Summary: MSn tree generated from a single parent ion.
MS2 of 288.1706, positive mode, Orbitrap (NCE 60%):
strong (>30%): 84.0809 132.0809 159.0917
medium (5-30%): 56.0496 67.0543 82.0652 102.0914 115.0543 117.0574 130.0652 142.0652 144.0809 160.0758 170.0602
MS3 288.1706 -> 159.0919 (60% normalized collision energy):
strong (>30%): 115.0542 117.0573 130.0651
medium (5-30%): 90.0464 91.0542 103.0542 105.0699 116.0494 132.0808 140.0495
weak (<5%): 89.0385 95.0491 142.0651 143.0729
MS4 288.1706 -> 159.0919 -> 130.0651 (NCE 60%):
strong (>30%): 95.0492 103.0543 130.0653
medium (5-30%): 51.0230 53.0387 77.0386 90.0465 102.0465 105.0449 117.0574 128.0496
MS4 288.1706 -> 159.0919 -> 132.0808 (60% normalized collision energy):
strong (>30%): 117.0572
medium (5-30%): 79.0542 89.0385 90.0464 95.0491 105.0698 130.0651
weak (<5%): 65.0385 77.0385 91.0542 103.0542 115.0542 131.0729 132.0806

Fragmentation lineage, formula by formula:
C16H22N3O2+ -(C6H11NO2)-> C10H11N2+ -(CH3N)-> C9H8N+
C16H22N3O2+ -(C6H11NO2)-> C10H11N2+ -(CHN)-> C9H10N+
The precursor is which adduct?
[M+H]+
So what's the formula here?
C16H21N3O2
Proposed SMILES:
NC(Cc1c[nH]c2ccccc12)C(=O)N1CCCC(O)C1
Name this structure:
(2R)-2-amino-1-(3-hydroxypiperidin-1-yl)-3-(1H-indol-3-yl)propan-1-one
